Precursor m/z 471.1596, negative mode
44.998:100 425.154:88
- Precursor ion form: [M+HCOO]-
- Formula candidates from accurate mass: C23H26N2O4S (+0.2 ppm), C13H30ClF2N4O5P (+0.8 ppm), C17H31ClF4O3S (-1.1 ppm), C17H29Cl2F5N2 (-3.3 ppm), C14H27ClN6O7 (-3.7 ppm); 98 CHNOPSFCl formulas within 5 ppm
- Suggest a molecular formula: C23H26N2O4S
- Exercise: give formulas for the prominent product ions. 425.154 C23H25N2O4S-
- Elucidated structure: CCOc1cc(C(=O)NCc2cncc(-c3ccsc3)c2)cc(OCC)c1OCC
- MS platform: Orbitrap ID-X
- Collision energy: NCE 15
